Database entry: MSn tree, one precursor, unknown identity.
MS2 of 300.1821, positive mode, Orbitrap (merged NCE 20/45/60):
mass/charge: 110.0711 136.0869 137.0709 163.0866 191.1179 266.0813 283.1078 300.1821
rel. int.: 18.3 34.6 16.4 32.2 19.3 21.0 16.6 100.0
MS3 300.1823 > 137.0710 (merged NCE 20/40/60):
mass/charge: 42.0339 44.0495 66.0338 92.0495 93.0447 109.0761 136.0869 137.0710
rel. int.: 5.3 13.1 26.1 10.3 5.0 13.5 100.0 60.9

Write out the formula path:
C16H22N5O+ -(C9H13N3)-> C7H9N2O+
Question: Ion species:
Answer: [M+H]+
Question: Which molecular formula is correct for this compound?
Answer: C16H21N5O
Question: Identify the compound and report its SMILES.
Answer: CCOc1cccnc1N1CCN(c2cc(C)ncn2)CC1
